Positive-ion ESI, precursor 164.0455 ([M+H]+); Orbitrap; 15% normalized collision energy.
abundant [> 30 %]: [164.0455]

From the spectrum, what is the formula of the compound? C7H5N3O2.
